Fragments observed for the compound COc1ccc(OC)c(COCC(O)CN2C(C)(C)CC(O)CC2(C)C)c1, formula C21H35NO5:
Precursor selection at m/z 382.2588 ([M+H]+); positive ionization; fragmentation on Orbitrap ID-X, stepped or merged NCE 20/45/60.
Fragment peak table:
{"x": [57.0697, 81.0696, 85.0645, 91.0540, 121.0647, 123.0804, 139.0754, 151.0754, 282.1701, 382.2586],
 "abundance": [0.03, 0.02, 0.05, 0.09, 0.39, 0.14, 0.12, 1.00, 0.05, 0.27],
 "annotation": ["C4H9+", "C6H9+", "C5H9O+", "C7H7+", "C8H9O+", "C8H11O+", "C8H11O2+", "C9H11O2+", "C15H24NO4+", "C21H36NO5+"]}
